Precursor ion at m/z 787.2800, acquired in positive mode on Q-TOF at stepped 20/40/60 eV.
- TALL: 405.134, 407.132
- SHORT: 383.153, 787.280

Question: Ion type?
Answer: [2M+Na]+
Question: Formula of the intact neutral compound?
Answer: C22H23ClN2O2
Question: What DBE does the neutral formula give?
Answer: 12
